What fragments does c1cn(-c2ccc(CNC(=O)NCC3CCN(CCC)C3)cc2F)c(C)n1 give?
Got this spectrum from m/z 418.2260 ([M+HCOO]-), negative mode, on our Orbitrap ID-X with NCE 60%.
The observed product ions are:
44.998		1.000
175.067		0.082 "C10H8FN2-"
173.071		0.061 "C10H9N2O-"
155.061		0.058 "C10H7N2-"
